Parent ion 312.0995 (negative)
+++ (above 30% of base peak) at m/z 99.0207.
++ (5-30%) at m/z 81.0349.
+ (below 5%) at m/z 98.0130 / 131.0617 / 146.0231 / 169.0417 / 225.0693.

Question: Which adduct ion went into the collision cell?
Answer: [M-H]-
Question: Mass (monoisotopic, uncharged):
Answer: 313.1063
Question: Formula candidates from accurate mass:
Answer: C8H17ClFN7O3 (+0.7 ppm), C16H15N3O4 (+1.7 ppm), C16H15F4NO (-7.0 ppm), C11H21F2N3OS2 (-8.4 ppm); 45 CHNOPSFCl formulas within 10 ppm
Question: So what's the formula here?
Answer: C16H15N3O4
Question: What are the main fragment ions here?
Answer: 131.0617 C8H7N2-; 99.0207 C3H3N2O2-; 81.0349 C5H5O-
Question: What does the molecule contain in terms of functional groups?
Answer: amide, imide, urea, benzene ring, furan
Question: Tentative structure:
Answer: Cc1ccoc1C(=O)Nc1cccc(CN2C(=O)CNC2=O)c1
Question: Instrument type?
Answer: Bruker timsTOF Pro 2
Question: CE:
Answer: 60 eV
Question: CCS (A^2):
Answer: 173.4
